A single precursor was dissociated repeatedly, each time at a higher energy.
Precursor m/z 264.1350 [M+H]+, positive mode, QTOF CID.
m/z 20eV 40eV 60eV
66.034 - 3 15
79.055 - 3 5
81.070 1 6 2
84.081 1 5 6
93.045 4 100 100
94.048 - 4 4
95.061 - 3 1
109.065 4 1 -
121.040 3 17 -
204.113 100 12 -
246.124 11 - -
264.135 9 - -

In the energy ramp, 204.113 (C11H14N3O+) starts as the base peak and 93.045 (C5H5N2+) ends as it.
- Exercise: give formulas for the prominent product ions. 246.124 C13H16N3O2+; 204.113 C11H14N3O+; 121.040 C6H5N2O+; 93.045 C5H5N2+; 66.034 C4H4N+
- What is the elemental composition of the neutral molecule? C13H17N3O3
- Canonical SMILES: Cc1nccnc1C(=O)N1CCCCC1CC(=O)O
